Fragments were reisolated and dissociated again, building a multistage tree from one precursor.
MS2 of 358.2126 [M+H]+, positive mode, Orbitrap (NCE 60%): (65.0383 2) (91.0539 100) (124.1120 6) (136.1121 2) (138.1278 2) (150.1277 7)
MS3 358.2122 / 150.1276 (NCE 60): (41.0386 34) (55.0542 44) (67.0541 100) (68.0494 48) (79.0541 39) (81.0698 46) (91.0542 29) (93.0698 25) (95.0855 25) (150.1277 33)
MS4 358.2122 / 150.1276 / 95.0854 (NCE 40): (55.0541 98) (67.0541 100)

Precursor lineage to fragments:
C20H28N3O3+, minus C10H12N2O3 gives C10H16N+, minus C3H5N gives C7H11+
Formula: C20H27N3O3
Smiles: O=C(NCC(=O)N1CC(N2CC3CCCC3C2)C1)OCc1ccccc1
